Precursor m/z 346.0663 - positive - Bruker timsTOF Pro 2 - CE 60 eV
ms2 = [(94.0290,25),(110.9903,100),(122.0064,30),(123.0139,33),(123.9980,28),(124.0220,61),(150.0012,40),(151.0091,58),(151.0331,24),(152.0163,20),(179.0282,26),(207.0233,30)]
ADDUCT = [M+H]+
NEUTRAL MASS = 345.0583
CANDIDATE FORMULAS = C10H20ClN3O4S2 (+1.9 ppm), C16H12FN3O3S (+2.0 ppm), C8H16F5N3O2S2 (-4.0 ppm), C14H11F4N3OS (+9.1 ppm); 107 CHNOPSFCl formulas within 10 ppm
FORMULA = C16H12FN3O3S
FRAGMENTS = 151.0091 C7H5NOS+; 150.0012 C7H4NOS+; 124.0220 C6H6NS+; 123.0139 C6H5NS+; 122.0064 C6H4NS+
SMILES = O=C(CNC(=O)c1cnc(-c2ccco2)s1)Nc1ccc(F)cc1
